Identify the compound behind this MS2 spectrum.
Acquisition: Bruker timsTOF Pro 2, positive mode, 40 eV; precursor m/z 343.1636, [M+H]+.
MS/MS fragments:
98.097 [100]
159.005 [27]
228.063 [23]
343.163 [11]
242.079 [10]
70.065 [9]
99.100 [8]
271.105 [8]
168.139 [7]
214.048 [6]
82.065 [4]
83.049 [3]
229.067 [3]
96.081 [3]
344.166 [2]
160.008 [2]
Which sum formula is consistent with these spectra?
C17H21F3N2O2
Output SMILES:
O=C(NC1CCN(CC2CCOC2)CC1)c1cc(F)c(F)c(F)c1
